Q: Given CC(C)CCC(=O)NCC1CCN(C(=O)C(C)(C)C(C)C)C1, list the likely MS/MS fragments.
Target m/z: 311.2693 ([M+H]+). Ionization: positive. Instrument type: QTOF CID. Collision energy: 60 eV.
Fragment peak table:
ProductMz: 67.054 68.050 69.057 70.065 71.086 72.080 79.054 81.070 82.065 84.081 85.101 101.108 181.170
int: 4 3 3 4 7 4 22 49 21 100 41 36 3
Ion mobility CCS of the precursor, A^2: 181.8
